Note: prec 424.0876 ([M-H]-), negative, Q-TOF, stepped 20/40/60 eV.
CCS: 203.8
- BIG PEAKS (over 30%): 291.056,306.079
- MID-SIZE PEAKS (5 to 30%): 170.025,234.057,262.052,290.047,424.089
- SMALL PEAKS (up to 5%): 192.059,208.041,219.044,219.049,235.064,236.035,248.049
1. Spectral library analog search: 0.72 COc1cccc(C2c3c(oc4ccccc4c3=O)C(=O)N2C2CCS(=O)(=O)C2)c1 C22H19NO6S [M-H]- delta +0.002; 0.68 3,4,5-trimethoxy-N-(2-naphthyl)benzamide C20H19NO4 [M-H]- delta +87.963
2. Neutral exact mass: 425.0933
3. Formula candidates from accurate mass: C12H20FN7O5S2 (-0.6 ppm), C22H19NO6S (+3.7 ppm), C11H21FN9O2PS2 (-7.6 ppm); 235 CHNOPSFCl formulas within 10 ppm
4. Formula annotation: C22H19NO6S
5. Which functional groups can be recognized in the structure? lactam; sulfone; methoxy; benzene ring
6. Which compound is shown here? 2-(1,1-dioxo-1lambda6-thiolan-3-yl)-1-(4-methoxyphenyl)-1H,2H,3H,9H-chromeno[2,3-c]pyrrole-3,9-dione
7. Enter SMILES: COc1ccc(C2c3c(oc4ccccc4c3=O)C(=O)N2C2CCS(=O)(=O)C2)cc1
